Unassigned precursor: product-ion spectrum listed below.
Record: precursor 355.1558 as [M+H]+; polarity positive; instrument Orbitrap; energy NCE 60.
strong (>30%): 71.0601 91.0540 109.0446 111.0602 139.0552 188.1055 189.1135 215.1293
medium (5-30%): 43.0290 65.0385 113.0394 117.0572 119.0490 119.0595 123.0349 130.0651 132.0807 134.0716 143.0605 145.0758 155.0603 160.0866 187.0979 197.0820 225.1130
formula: C19H19FN4O2
smiles: CCc1nc(-c2ccccc2NC(=O)C(C)Oc2ccccc2F)n[nH]1
name: N-[2-(3-ethyl-1H-1,2,4-triazol-5-yl)phenyl]-2-(2-fluorophenoxy)propanamide
